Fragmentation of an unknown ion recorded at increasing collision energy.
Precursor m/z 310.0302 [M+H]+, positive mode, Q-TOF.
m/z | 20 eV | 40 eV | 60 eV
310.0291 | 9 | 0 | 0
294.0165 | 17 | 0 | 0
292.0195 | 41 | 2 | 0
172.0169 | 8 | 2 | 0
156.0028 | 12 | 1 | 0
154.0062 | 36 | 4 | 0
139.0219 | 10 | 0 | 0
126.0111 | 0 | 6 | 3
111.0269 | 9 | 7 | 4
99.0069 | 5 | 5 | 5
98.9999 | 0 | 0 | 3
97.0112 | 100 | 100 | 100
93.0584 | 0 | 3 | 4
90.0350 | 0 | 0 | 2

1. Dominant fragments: 292.0195 C14H11ClNO2S+; 154.0062 C7H5ClNO+; 139.0219 C7H7OS+; 97.0112 C5H5S+
2. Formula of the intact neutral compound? C14H12ClNO3S
3. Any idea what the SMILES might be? O=C(CCc1cccs1)Nc1ccc(Cl)c(C(=O)O)c1
